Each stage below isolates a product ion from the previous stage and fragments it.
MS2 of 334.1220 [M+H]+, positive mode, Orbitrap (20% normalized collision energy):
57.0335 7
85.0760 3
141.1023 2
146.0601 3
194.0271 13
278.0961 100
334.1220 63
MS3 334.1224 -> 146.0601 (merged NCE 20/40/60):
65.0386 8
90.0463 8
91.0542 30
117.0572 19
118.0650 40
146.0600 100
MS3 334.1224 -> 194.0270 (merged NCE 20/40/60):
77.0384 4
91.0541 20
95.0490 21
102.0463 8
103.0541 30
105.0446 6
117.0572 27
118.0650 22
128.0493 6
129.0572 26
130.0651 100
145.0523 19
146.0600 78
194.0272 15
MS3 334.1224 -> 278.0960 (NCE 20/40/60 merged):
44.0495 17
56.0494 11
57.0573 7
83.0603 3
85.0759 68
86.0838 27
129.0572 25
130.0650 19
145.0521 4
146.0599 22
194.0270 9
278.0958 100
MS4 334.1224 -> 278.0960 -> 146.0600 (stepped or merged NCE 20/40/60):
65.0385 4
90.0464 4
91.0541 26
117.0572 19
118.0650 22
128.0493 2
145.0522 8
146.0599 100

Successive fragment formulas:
C16H20N3O3S+ -(C7H12N2O)-> C9H8NO2S+
C16H20N3O3S+ -(C3H4O)-> C13H16N3O2S+
formula: C16H19N3O3S
smiles: CCC(=O)N1CCN(S(=O)(=O)c2cccc3cnccc23)CC1
